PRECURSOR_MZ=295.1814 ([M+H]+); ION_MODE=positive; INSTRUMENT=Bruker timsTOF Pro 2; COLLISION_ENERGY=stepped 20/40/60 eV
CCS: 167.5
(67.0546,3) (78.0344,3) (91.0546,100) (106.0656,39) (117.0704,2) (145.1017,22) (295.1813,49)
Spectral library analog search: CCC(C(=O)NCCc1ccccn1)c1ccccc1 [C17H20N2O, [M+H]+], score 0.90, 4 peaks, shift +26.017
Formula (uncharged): C19H22N2O
Precursor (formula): C19H23N2O+
Which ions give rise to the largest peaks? 145.1017 C11H13+, 106.0656 C7H8N+, 91.0546 C7H7+, 67.0546 C5H7+
Indicative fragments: 91.0546 = benzyl/tropylium
What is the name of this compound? 1-benzyl-N-[2-(pyridin-2-yl)ethyl]cyclobutane-1-carboxamide
Best-matching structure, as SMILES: O=C(NCCc1ccccn1)C1(Cc2ccccc2)CCC1
